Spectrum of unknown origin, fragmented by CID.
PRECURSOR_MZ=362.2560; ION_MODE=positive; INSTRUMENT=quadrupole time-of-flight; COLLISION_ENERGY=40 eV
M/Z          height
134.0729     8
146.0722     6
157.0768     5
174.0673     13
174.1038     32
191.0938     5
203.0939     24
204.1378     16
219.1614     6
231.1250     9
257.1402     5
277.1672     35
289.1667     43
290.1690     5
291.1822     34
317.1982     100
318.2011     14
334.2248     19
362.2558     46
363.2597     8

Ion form [M+H]+; neutral M computed as 362.2560 - 1.0073 = 361.2487.
The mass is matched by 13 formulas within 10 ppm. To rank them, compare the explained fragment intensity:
C19H31N5O2 +2.6 ppm, 78%
C14H32ClN9 +5.0 ppm, 64%
C19H39NOS2 +3.9 ppm, 52%
C16H32FN5O3 -0.5 ppm, 10%
Result: C19H31N5O2 explains the most MS/MS signal at +2.6 ppm, RDBE 7.
So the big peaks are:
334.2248 C17H28N5O2+, loss of ethylene (C2H4)
317.1982 C17H25N4O2+, loss of dimethylamine or ethylamine (C2H7N)
291.1822 C15H23N4O2+, loss of C4H9N
289.1667 C15H21N4O2+, loss of C4H11N
277.1672 C14H21N4O2+, loss of C5H11N
231.1250 C12H15N4O+, loss of C7H17NO
203.0939 C10H11N4O+, loss of C9H21NO
174.1038 C10H12N3+, loss of C9H20N2O2
174.0673 C9H8N3O+, loss of C10H24N2O
Matched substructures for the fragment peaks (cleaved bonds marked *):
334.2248 *C(CN(*)c1nc(C(=O)N2CC(C)(COC)C2)nc(C)c1C)N(C)C
317.1982 *C1CCN(c2nc(C(=O)N3CC(C)(COC)C3)nc(C)c2C)C1
174.1038 *c1nc(C)c(C)c(N2CCC(*)C2)n1
Annotation: COCC1(C)CN(C(=O)c2nc(C)c(C)c(N3CCC(N(C)C)C3)n2)C1, C19H31N5O2
